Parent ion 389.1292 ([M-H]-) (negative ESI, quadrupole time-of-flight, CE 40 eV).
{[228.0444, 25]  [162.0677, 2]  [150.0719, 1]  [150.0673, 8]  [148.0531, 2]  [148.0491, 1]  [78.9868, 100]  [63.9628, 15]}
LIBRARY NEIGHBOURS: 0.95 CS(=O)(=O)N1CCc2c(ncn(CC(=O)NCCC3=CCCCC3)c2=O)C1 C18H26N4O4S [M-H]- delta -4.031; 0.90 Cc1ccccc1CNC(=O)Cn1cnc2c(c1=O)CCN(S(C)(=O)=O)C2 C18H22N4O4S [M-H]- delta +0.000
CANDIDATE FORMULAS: C18H22N4O4S (+0.8 ppm), C19H23F4O2P (-1.8 ppm), C20H20F2N2O4 (-6.8 ppm); 139 CHNOPSFCl formulas within 10 ppm
FORMULA: C18H22N4O4S
FRAGMENTS: 228.0444 C8H10N3O3S-, 150.0673 C7H8N3O-, 78.9868 CH3O2S-, 63.9628 O2S-
SMILES: Cc1ccc(CNC(=O)Cn2cnc3c(c2=O)CCN(S(C)(=O)=O)C3)cc1
